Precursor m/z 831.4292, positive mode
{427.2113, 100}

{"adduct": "[2M+Na]+", "formula": "C24H28N4O2", "precursor_ion": "C48H56N8NaO4+", "instrument": "Bruker timsTOF Pro 2", "collision_energy": "stepped 20/40/60 eV", "ccs": "289.9"}
